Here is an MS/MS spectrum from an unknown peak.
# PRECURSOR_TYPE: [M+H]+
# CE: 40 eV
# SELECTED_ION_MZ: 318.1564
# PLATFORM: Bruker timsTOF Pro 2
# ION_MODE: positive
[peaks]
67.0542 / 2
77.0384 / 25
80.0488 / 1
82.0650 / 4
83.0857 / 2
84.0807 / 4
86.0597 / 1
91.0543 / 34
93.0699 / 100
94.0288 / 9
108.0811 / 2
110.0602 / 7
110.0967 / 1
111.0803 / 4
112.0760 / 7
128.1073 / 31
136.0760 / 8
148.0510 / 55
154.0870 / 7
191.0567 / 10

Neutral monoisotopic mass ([M+H]+): 318.1564 - 1.0073 = 317.1491 Da
At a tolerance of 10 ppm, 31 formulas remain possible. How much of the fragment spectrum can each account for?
C15H19N5O3 +1.1 ppm, 100%
C9H20N9O2P +4.3 ppm, 97%
C13H18F3N5O +8.8 ppm, 98%
Coverage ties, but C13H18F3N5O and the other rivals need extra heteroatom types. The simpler C15H19N5O3 is right (+1.1 ppm; RDBE 9).
Interpretation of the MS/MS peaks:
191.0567 C8H7N4O2+, loss of C7H13NO
154.0870 C8H12NO2+, loss of C7H8N4O
148.0510 C7H6N3O+, loss of C8H14N2O2
136.0760 C8H10NO+, loss of C7H10N4O2
128.1073 C7H14NO+, loss of C8H6N4O2
94.0288 C5H4NO+, loss of C10H16N4O2
93.0699 C7H9+, loss of C8H11N5O3
91.0543 C7H7+, loss of C8H13N5O3
77.0384 C6H5+, loss of C9H15N5O3
For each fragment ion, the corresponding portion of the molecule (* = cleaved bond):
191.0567 *C(=O)NCc1nc(-c2ccco2)n[nH]1
154.0870 *C(=O)N1C2CCC1CC(O)C2
148.0510 *Cc1nc(-c2ccco2)n[nH]1
136.0760 *C(=O)N1C2CCC1CC(*)C2
The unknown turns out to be (1R,3S,5S)-N-{[3-(furan-2-yl)-1H-1,2,4-triazol-5-yl]methyl}-3-hydroxy-8-azabicyclo[3.2.1]octane-8-carboxamide; its formula is C15H19N5O3 and its SMILES is O=C(NCc1nc(-c2ccco2)n[nH]1)N1C2CCC1CC(O)C2.
